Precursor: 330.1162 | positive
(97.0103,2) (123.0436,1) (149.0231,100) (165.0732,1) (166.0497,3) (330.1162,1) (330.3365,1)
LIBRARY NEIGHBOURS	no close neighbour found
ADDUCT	[M+H]+
NEUTRAL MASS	329.1086
CANDIDATE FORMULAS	C18H19NO3S (+1.1 ppm), C10H18ClF6N3 (-1.3 ppm), C13H22F3NOS2 (-1.7 ppm), C8H20FN7O2S2 (-4.5 ppm); 28 CHNOPSFCl formulas within 5 ppm
FORMULA	C18H19NO3S
SMILES	s1ccc(C2(CNC(=O)c3ccc4c(c3)OCO4)CCCC2)c1
INSTRUMENT	Orbitrap ID-X
COLLISION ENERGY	30% (normalized)
